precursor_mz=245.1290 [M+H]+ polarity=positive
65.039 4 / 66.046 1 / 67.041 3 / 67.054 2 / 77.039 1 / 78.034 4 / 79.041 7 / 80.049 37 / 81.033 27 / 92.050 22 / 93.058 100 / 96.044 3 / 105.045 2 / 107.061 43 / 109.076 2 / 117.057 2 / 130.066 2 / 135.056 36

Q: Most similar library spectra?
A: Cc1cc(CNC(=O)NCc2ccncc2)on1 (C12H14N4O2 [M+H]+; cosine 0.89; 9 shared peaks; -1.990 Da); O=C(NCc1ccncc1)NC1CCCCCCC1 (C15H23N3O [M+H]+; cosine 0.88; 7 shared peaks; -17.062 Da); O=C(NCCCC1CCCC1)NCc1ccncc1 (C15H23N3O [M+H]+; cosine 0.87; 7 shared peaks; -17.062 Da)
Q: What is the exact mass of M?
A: 244.1212
Q: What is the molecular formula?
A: C14H16N2O2
Q: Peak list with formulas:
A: 135.056 C7H7N2O+; 107.061 C6H7N2+; 93.058 C6H7N+; 81.033 C5H5O+; 80.049 C5H6N+
Q: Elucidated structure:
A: CCC(=O)N(Cc1cccnc1)Cc1ccco1
Q: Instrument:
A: Bruker timsTOF Pro 2
Q: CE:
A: 60 eV
Q: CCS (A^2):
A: 155.3
